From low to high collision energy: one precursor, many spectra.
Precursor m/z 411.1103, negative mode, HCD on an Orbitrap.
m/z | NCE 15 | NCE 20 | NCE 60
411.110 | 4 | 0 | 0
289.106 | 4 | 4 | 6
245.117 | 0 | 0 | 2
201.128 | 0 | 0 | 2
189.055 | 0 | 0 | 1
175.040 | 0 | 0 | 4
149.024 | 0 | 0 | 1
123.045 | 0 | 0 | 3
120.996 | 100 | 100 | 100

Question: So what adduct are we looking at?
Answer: [M-H]-
Question: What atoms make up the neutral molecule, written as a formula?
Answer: C19H24O8S
Question: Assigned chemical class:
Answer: Phenylpropanoids and polyketides > Macrolides and analogues
Question: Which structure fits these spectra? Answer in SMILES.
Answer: CC1CCCC(SCC(O)C(=O)O)CC(=O)c2c(O)cc(O)cc2CC(=O)O1
Question: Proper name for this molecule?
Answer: Sumalarin C
Question: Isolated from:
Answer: Penicillium sumatraense
